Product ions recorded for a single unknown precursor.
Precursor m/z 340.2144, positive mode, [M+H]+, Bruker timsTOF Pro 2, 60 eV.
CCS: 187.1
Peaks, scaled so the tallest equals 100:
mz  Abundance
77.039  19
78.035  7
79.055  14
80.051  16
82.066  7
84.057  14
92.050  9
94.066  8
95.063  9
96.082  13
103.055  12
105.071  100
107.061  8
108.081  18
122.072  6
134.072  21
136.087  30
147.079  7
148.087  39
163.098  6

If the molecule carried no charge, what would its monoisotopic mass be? 339.2059. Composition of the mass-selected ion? C19H26N5O+. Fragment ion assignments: 148.087 C8H10N3+; 136.087 C7H10N3+; 134.072 C7H8N3+; 105.071 C8H9+; 77.039 C6H5+. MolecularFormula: C19H25N5O. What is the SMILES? c1ccc(C)c(CC(=O)N2CC3(CN(C)CC3c3nnc(C)[nH]3)C2)c1.
